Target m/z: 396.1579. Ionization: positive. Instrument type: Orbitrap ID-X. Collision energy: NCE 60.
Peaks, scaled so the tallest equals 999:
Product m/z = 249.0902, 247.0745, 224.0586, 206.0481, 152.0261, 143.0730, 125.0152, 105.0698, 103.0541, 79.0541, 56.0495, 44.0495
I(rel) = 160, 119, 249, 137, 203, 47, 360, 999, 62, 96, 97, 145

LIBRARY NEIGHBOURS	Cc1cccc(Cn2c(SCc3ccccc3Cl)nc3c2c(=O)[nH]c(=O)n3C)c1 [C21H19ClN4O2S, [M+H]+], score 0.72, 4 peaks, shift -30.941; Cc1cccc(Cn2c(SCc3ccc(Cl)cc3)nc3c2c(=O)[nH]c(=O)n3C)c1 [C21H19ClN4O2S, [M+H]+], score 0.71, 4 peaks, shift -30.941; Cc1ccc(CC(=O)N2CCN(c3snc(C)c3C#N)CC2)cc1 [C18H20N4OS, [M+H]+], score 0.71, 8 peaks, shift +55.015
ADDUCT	[M+H]+
FORMULA	C21H22ClN5O
GROUPS	urea; benzene ring; aryl chloride
SMILES	N(C(=O)N1CCn2c(Cc3ccccc3Cl)nnc2C1)C(C)c1ccccc1
